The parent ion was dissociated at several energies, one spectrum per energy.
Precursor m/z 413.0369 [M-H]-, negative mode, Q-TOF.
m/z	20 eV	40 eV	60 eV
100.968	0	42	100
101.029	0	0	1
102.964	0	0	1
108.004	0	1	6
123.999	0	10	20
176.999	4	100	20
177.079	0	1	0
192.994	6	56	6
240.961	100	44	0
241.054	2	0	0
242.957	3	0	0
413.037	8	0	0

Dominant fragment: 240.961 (C7H4F3O2S2-) at low energy, 100.968 (CF3S-) at high energy.
Fragment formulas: 240.961 C7H4F3O2S2-; 176.999 C7H4F3S-; 100.968 CF3S-. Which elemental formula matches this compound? C16H13F3N4O2S2. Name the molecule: N-(1-benzyl-1H-1,2,3-triazol-4-yl)-4-[(trifluoromethyl)sulfanyl]benzene-1-sulfonamide. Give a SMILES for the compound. O=S(=O)(Nc1cn(Cc2ccccc2)nn1)c1ccc(SC(F)(F)F)cc1.
